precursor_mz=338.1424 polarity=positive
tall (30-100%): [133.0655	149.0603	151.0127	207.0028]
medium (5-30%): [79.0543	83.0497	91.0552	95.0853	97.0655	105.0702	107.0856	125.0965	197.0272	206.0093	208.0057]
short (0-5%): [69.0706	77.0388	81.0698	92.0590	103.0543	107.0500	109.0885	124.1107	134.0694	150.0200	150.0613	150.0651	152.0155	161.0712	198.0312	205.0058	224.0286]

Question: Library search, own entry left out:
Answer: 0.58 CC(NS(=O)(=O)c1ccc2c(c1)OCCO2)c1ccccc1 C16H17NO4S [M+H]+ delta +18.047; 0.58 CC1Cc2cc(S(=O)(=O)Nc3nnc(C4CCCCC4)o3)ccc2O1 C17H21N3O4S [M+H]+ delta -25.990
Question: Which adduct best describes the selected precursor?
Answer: [M+H]+
Question: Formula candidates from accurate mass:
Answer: C17H23NO4S (+1.0 ppm), C14H22ClF2N3O2 (-5.2 ppm), C8H22F3N7S2 (+6.2 ppm), C9H20ClN9O3 (-7.8 ppm), C14H25Cl2N3O2 (+8.1 ppm); 49 CHNOPSFCl formulas within 10 ppm
Question: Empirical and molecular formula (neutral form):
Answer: C17H23NO4S
Question: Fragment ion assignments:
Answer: 197.0272 C9H9O3S+, 133.0655 C9H9O+, 125.0965 C8H13O+, 107.0856 C8H11+, 105.0702 C8H9+, 97.0655 C6H9O+, 95.0853 C7H11+, 83.0497 C5H7O+
Question: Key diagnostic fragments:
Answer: 91.0552 = benzyl/tropylium; 77.0388 = phenyl
Question: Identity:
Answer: N-{7,7-dimethyl-2-oxabicyclo[3.2.0]heptan-6-yl}-2-methyl-2,3-dihydro-1-benzofuran-5-sulfonamide
Question: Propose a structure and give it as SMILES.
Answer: c1cc(S(=O)(=O)NC2C3CCOC3C2(C)C)cc2c1OC(C)C2
Question: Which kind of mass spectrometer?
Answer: Bruker timsTOF Pro 2
Question: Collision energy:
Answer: 40 eV
Question: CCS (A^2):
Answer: 202.6
